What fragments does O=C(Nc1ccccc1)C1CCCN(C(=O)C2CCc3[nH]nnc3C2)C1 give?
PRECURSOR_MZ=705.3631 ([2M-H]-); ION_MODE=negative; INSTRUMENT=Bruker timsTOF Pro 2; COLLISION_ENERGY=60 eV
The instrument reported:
big peaks [30-100%]: 203.1193 [C12H15N2O-]; 352.1782 [C19H22N5O2-] | mid-size peaks [5-30%]: 148.0514 [C7H6N3O-]; 259.1203 [C13H15N4O2-] | small peaks [0-5%]: 92.0492 [C6H6N-]; 110.0612 [C6H8NO-]; 165.0794 [C7H9N4O-]; 247.1243
